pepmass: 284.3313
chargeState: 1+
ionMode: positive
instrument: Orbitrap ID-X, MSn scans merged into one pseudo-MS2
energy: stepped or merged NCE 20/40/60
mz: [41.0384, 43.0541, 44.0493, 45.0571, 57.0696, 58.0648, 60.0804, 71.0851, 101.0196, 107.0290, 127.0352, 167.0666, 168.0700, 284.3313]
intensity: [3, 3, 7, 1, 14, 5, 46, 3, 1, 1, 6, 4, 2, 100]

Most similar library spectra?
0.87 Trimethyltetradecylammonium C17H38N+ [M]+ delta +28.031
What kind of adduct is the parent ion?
[M]+
Based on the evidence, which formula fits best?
C19H42N+
Assigned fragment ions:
60.0804 C3H10N+, 57.0696 C4H9+, 44.0493 C2H6N+
The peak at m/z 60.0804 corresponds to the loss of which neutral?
C16H32
Which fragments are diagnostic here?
60.0804 = protonated trimethylamine, 58.0648 = dimethyliminium, 57.0696 = butyl cation
Q: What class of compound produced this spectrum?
Organonitrogen compounds / Quaternary ammonium salts
Biosynthesis-based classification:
Fatty acids > Fatty acyls
Write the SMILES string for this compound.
CCCCCCCCCCCCCCCC[N+](C)(C)C
Q: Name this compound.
cetrimonium
List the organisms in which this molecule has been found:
Streptomyces mobaraensis
